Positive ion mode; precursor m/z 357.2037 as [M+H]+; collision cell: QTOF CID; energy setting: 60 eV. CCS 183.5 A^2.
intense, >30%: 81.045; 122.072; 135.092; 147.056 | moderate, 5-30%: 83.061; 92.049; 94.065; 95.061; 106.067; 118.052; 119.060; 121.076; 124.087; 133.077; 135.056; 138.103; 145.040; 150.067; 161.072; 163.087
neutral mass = 356.1961
precursor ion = C18H25N6O2+
fragments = 161.072 C9H9N2O+; 147.056 C8H7N2O+; 135.092 C8H11N2+; 133.077 C8H9N2+; 124.087 C6H10N3+; 122.072 C6H8N3+; 95.061 C5H7N2+; 81.045 C4H5N2+
formula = C18H24N6O2
rdbe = 10
groups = amide, lactam, imidazole, pyrazole
smiles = CCN1C(=O)CCC(C(=O)N2CCn3cncc3C2)C1c1ccnn1C
